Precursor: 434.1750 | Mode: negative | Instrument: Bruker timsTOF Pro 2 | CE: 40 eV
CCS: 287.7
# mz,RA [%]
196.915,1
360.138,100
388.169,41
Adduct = [M+HCOO]-
Candidate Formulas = C20H27N3O3S (-1.3 ppm), C14H26F3N3O6 (-1.5 ppm), C15H30F3N3OS2 (-3.7 ppm), C23H23N3O3 (+7.3 ppm), C13H29F2N5O2S2 (+9.6 ppm); 92 CHNOPSFCl formulas within 10 ppm
Formula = C20H27N3O3S
Precursor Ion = C21H28N3O5S-
Fragments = 388.169 C20H26N3O3S-, 360.138 C18H22N3O3S-
Name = N-methyl-1-(4-oxo-2,3,4,5-tetrahydro-1,5-benzothiazepine-7-carbonyl)-N-(propan-2-yl)piperidine-4-carboxamide
Smiles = CC(C)N(C)C(=O)C1CCN(C(=O)c2ccc3c(c2)NC(=O)CCS3)CC1
